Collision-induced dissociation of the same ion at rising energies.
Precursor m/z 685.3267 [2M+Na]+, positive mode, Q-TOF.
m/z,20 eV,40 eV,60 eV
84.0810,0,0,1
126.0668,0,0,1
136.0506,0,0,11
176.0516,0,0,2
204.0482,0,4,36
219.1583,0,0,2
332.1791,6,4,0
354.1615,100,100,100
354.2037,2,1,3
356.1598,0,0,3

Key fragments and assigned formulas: 354.1615 C18H25N3NaOS+, 204.0482 C11H10NOS+. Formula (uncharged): C18H25N3OS. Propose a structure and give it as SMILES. C1CC(N(C)C)CCN1C(=O)CCCc1nc2ccccc2s1. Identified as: 4-(1,3-benzothiazol-2-yl)-1-[4-(dimethylamino)piperidin-1-yl]butan-1-one.
